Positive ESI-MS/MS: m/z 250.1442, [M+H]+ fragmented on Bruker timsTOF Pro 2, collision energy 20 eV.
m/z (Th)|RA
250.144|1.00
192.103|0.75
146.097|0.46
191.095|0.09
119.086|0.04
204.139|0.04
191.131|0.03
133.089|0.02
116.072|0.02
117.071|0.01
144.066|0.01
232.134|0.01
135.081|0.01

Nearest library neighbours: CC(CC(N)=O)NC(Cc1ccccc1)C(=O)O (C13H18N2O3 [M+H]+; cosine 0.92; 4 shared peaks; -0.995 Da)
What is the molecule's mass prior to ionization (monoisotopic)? 249.1365
Deduce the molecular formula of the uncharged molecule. C14H19NO3
Double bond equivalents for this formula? 6
Identify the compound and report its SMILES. Cc1ccccc1C1CN(CC(=O)O)C(C)CO1
